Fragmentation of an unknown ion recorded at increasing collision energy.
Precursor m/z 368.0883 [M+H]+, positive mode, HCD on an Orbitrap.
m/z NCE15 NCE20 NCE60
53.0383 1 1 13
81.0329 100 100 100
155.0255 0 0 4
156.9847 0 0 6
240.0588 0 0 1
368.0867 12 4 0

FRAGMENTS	81.0329 C5H5O+, 53.0383 C4H5+
FORMULA	C18H19ClFNO2S
SMILES	O=C(c1c(F)cccc1Cl)N1CCC(CSCc2ccco2)CC1
